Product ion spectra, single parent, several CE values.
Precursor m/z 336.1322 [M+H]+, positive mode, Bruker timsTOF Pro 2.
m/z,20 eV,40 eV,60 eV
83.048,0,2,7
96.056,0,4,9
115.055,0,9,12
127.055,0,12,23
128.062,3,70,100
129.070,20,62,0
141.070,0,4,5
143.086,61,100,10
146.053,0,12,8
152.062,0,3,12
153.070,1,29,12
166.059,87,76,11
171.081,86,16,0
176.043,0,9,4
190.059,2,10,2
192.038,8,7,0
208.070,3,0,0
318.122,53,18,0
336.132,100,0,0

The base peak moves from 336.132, C17H17F3N3O+, at the lowest energy to 128.062, C5H7FN3+, at the highest.
{"fragments": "318.122 C17H15F3N3+, 190.059 C7H7F3N3+, 171.081 C12H11O+, 166.059 C5H7F3N3+, 153.070 C12H9+, 146.053 C5H6F2N3+, 143.086 C11H11+, 129.070 C10H9+", "formula": "C17H16F3N3O", "smiles": "O=C(Nc1ccn(CC(F)(F)F)n1)C1CC12CCc1ccccc12"}
